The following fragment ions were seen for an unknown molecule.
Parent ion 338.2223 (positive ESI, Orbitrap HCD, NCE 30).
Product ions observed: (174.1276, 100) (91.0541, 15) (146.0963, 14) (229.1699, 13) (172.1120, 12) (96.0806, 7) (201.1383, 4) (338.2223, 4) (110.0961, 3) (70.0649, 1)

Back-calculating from [M+H]+, 338.2223 - 1.0073 yields a neutral mass of 337.2150 Da.
Taking C21H27N3O from the 7 candidates at 5 ppm (-1.2 ppm error, RDBE 10).
Which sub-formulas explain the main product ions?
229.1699 C15H21N2+, loss of C6H7NO
174.1276 C12H16N+, loss of C9H12N2O
172.1120 C12H14N+, loss of C9H14N2O
146.0963 C10H12N+, loss of C11H16N2O
91.0541 C7H7+, loss of C14H21N3O; benzyl/tropylium
In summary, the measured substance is Cc1cc(OC2CN(C3CCN(Cc4ccccc4)CC3)C2)ccn1, of composition C21H27N3O.
